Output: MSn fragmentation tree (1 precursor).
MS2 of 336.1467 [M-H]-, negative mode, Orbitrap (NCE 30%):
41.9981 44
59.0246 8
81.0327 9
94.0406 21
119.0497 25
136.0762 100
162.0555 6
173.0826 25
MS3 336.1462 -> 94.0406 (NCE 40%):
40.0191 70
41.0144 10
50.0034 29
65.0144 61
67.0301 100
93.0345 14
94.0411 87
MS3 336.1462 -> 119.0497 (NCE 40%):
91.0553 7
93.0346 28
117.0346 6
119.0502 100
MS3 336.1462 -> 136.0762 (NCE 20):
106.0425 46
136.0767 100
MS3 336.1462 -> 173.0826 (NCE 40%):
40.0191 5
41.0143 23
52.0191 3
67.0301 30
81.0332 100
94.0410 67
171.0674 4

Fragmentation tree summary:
C18H18N5O2- -(C14H14N2O2)-> C4H4N3-
C18H18N5O2- -(C10H11N5O)-> C8H7O-
C18H18N5O2- -(C10H8N4O)-> C8H10NO-
C18H18N5O2- -(C9H9NO2)-> C9H9N4-
formula	C18H19N5O2
smiles	O=C(NCCc1ccc(O)cc1)Nc1ccn(Cc2ccccn2)n1
